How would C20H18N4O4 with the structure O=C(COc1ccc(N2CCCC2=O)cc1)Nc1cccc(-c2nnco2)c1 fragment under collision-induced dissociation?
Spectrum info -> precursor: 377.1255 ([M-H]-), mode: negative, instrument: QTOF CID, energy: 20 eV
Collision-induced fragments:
377.1260 100
334.1202 6
319.1201 59
276.1140 4
176.0718 27
161.0359 18
